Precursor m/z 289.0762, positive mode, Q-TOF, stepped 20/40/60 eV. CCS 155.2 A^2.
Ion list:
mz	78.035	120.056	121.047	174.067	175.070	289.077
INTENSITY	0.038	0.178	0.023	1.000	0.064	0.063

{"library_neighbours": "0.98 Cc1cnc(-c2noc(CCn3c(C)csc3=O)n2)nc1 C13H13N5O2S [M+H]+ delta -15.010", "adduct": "[M+H]+", "formula": "C13H12N4O2S", "groups": "pyridine, thiazole", "smiles": "Cc1csc(=O)n1CCc1nc(-c2ccccn2)no1"}
